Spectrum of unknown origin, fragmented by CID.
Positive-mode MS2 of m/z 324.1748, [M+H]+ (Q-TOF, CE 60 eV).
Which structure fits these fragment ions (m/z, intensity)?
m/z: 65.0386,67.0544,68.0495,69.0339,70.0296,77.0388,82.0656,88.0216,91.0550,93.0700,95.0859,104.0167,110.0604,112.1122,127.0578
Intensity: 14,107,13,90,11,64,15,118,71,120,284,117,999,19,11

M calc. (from [M+H]+): 324.1748 - 1.0073 = 323.1675 Da
Mass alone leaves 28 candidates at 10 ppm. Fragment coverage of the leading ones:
C16H25N3O2S +2.4 ppm, 100%
C9H22FN9OS +7.2 ppm, 100%
C11H23F2N7S -8.8 ppm, 99%
Candidate C16H25N3O2S preferred (+2.4 ppm, RDBE 6); candidates such as C9H22FN9OS achieve the same coverage only with more heteroatom kinds.
Interpretation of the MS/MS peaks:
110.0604 C6H8NO+, loss of C10H18N2OS
104.0167 C3H6NOS+, loss of C13H20N2O
95.0859 C7H11+, loss of C9H15N3O2S
93.0700 C7H9+, loss of C9H17N3O2S
91.0550 C7H7+, loss of C9H19N3O2S
88.0216 C3H6NS+, loss of C13H20N2O2
69.0339 C4H5O+, loss of C12H21N3OS
67.0544 C5H7+, loss of C11H19N3O2S
Product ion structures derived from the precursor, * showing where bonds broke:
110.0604 *Cc1nc(C)c(C)o1
95.0859 *CC1(*)CCCCC1
93.0700 *CC1(*)CCCCC1
67.0544 *CCCCC*
The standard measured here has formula C16H25N3O2S and structure Cc1nc(CNC(=O)N2CCSC3(CCCCC3)C2)oc1C.
